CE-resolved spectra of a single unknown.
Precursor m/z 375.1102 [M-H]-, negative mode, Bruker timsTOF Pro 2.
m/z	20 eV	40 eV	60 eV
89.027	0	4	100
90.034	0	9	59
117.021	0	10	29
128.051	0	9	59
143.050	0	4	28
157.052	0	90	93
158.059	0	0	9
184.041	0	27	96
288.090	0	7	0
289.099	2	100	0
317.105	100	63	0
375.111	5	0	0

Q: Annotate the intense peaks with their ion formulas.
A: 317.105 C18H13N4O2-; 184.041 C11H6NO2-; 157.052 C8H5N4-; 143.050 C10H7O-; 128.051 C9H6N-
Q: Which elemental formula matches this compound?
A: C20H16N4O4
Q: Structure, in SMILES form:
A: c12cc(C(=O)Nc3ccc(OCC(=O)O)c4ccccc34)ccc1n(C)nn2
